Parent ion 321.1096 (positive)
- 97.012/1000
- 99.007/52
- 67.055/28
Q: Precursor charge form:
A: [M+H]+
Q: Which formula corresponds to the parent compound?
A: C16H20N2OS2
Q: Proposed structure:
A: NC1CCC(C(=O)N(Cc2cccs2)Cc2cccs2)C1
Q: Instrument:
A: Bruker timsTOF Pro 2
Q: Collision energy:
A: 60 eV
Q: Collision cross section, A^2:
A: 174.7
